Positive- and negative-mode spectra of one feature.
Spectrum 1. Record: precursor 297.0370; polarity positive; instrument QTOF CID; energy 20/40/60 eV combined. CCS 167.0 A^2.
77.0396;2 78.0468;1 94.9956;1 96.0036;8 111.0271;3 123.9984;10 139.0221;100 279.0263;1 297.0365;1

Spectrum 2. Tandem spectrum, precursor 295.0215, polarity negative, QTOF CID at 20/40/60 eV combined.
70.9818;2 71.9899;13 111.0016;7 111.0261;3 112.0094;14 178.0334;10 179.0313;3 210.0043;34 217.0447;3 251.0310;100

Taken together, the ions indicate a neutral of 296.0297 from 297.0370 as [M+H]+, 296.0288 from 295.0215 as [M-H]-.
1. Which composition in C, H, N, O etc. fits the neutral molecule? C12H12N2O3S2
2. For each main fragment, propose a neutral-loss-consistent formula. from the [M-H]- precursor, 251.0310 C11H11N2OS2-, 111.0016 C4H3N2S-
3. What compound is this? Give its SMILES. CCc1ccc(C(=O)NCc2nc(C(=O)O)cs2)s1
